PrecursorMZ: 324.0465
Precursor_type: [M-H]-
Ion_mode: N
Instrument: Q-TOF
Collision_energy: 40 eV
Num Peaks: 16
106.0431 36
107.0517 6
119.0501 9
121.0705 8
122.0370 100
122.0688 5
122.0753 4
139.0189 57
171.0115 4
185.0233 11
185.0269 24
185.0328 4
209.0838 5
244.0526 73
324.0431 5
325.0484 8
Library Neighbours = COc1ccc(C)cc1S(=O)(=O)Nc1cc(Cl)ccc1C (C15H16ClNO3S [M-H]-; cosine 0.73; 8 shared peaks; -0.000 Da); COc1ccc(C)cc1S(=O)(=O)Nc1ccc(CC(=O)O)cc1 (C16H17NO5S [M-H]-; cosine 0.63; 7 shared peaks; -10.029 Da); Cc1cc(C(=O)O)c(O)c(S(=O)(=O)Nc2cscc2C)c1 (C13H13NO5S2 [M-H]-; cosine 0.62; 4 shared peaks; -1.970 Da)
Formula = C15H16ClNO3S
Precursor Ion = C15H15ClNO3S-
Fragments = 119.0501 C8H7O-; 107.0517 C7H7O-
Name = N-(3-chloro-2-methylphenyl)-2-methoxy-5-methylbenzene-1-sulfonamide
Smiles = COc1ccc(C)cc1S(=O)(=O)Nc1cccc(Cl)c1C
